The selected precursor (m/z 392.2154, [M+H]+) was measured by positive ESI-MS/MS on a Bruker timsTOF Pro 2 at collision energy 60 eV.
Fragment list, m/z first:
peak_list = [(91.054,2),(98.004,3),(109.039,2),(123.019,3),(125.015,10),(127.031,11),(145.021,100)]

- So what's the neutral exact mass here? 391.2071
- What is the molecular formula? C21H27F2N3O2
- Write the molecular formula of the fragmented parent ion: C21H28F2N3O2+
- Signature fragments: 91.054 = benzyl/tropylium
- Functional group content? amide, alcohol, benzene ring, piperidine, pyrazole
- Which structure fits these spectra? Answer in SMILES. CC(C)Cn1ncc(C(=O)N2CCC(c3ccccc3)C(CO)C2)c1C(F)F
